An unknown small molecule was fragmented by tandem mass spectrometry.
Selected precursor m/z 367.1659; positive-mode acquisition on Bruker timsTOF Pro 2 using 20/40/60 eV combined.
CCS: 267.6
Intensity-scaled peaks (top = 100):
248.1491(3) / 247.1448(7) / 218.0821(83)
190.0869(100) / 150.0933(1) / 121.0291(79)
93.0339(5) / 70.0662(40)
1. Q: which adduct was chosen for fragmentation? [M+H]+
2. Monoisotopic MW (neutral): 366.1580
3. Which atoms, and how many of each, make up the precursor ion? C21H23N2O4+
4. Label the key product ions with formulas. 247.1448 C14H19N2O2+, 218.0821 C12H12NO3+, 190.0869 C11H12NO2+, 121.0291 C7H5O2+, 93.0339 C6H5O+, 70.0662 C4H8N+
5. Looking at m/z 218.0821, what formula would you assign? C12H12NO3+
6. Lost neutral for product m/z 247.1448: C7H4O2
7. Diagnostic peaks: 70.0662 = pyrrolinium (proline/pyrrolidine immonium)
8. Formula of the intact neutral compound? C21H22N2O4
9. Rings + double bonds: 12
10. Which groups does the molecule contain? amide; phenol; methoxy; benzene ring; pyrrolidine
11. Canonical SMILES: COc1ccc2c(c1)CCN2C(=O)C1CCCN1C(=O)c1ccccc1O
